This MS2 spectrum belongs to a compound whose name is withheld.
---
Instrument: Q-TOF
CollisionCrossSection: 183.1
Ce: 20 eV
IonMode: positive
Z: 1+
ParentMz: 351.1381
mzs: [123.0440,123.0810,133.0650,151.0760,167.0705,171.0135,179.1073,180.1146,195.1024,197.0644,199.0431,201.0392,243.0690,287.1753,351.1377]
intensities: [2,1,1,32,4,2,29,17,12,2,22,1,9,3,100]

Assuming [M+H]+, subtracting the adduct gives 351.1381 - 1.0073 = 350.1308 Da for the neutral.
Mass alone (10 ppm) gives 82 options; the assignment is C17H22N2O4S, error +2.3 ppm, RDBE 8.
Annotated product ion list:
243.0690 C11H15O4S+, loss of C6H8N2
199.0431 C9H11O3S+, loss of C8H12N2O
180.1146 C11H16O2+, loss of C6H7N2O2S
179.1073 C11H15O2+, loss of C6H8N2O2S
151.0760 C9H11O2+, loss of C8H12N2O2S
The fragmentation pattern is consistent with CCOc1cc(S(=O)(=O)Nc2cccc(C)n2)c(OCC)cc1C, formula C17H22N2O4S.
